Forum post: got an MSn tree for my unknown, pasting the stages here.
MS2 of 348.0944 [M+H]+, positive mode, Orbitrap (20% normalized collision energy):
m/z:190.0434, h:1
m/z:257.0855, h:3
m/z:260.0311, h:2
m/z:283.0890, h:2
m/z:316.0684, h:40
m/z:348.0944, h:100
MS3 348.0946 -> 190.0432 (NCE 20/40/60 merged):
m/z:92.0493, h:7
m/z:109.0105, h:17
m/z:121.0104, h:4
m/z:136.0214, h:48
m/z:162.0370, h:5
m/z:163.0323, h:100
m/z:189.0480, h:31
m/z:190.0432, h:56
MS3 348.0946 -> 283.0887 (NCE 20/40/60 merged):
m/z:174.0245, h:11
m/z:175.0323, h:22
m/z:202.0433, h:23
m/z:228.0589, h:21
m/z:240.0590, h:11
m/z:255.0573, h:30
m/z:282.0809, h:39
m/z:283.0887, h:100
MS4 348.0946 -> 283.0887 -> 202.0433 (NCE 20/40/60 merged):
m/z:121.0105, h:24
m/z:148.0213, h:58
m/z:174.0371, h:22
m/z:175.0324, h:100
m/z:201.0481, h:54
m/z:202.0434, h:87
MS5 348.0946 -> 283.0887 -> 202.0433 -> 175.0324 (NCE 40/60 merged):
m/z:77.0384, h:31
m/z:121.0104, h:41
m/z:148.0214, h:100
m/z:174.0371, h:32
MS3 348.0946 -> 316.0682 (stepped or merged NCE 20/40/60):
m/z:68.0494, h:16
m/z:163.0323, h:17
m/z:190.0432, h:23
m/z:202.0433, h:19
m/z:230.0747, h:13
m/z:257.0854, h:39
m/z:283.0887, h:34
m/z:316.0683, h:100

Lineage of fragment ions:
C15H18N5OS2+ -(C6H10N2OS)-> C9H8N3S+
C15H18N5OS2+ -(CH4O)-> C14H14N5S2+
Give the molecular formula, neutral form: C15H17N5OS2. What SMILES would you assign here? COCc1nsc(N2CCN(c3nc4ccccc4s3)CC2)n1.
